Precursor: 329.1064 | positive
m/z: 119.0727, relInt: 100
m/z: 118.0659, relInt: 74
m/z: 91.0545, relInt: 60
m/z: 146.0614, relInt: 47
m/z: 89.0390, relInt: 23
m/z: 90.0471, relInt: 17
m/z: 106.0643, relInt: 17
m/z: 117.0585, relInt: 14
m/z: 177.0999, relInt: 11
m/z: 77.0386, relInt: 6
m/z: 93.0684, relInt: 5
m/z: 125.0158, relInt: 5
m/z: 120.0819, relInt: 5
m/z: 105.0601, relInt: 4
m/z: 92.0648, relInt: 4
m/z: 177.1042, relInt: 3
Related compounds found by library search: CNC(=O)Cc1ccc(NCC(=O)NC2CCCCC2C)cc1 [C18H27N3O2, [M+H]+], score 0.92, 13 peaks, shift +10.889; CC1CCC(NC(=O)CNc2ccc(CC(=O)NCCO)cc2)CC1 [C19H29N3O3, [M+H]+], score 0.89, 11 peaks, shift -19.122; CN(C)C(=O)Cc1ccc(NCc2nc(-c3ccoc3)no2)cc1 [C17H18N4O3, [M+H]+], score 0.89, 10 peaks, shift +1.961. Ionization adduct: [M+H]+. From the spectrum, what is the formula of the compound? C16H16N4O2S. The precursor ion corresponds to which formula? C16H17N4O2S+. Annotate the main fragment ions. 119.0727 C8H9N+, 118.0659 C8H8N+, 91.0545 C7H7+. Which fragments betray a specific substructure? 91.0545 = benzyl/tropylium, 77.0386 = phenyl. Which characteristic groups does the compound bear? amide, aniline nitrogen, benzene ring, thiophene. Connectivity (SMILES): CNC(=O)Cc1ccc(NCc2nc(-c3cccs3)no2)cc1. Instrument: Bruker timsTOF Pro 2. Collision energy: 60 eV. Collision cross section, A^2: 178.5.
